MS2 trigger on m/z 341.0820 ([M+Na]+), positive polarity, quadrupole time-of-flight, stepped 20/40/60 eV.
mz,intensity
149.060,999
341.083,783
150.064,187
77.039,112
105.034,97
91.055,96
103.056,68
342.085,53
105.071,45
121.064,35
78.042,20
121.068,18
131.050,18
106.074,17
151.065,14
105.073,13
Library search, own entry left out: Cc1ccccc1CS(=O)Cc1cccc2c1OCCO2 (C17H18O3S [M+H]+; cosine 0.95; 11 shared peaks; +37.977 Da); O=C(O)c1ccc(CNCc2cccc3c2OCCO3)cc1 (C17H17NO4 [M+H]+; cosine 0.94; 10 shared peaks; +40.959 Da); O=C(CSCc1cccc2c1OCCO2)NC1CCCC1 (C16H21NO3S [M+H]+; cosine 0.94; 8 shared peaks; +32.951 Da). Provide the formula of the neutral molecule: C17H18O4S. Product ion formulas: 149.060 C9H9O2+; 121.064 C8H9O+; 105.071 C8H9+; 105.034 C7H5O+; 103.056 C8H7+; 91.055 C7H7+; 77.039 C6H5+. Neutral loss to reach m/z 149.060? C8H9NaO2S. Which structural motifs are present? sulfone; benzene ring. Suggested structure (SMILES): c1(C)ccccc1CS(=O)(=O)Cc1cccc2c1OCCO2.
